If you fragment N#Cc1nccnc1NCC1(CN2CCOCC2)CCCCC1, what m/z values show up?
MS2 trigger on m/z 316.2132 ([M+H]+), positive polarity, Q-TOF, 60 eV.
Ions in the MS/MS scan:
67.0546, 144 = C5H7+; 79.0293, 781 = C4H3N2+; 81.0702, 101 = C6H9+; 88.0760, 105 = C4H10NO+; 100.0760, 280 = C5H10NO+; 106.0402, 278 = C5H4N3+; 121.0512, 128 = C5H5N4+; 133.0514, 1000 = C6H5N4+
Ion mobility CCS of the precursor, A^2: 173.8
